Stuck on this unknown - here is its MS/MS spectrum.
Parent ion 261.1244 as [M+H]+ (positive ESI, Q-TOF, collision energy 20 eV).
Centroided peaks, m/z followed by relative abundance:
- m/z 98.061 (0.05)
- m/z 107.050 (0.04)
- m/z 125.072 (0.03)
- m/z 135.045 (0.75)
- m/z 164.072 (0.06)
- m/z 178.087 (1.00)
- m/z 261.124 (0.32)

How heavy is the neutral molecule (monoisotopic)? 260.1161
Annotate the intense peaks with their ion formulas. 178.087 C10H12NO2+; 164.072 C9H10NO2+; 135.045 C8H7O2+
Assigned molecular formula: C14H16N2O3
Unsaturation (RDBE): 8
What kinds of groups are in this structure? carboxylic acid; tertiary amine; benzene ring
Structure, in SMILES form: Cc1cc(CN(C)Cc2ccc(C(=O)O)cc2)no1
Molecule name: 4-({methyl[(5-methyl-1,2-oxazol-3-yl)methyl]amino}methyl)benzoic acid
